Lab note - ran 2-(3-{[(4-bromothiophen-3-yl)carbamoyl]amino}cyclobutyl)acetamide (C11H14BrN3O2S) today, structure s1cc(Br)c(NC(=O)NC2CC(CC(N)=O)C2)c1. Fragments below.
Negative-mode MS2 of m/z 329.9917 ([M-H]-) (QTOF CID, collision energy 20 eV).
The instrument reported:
153.066(100%)(C7H9N2O2-) 175.919(88%) 329.990(18%)(C11H13BrN3O2S-) 78.917(9%)(Br-) 110.062(7%)(C6H8NO-)
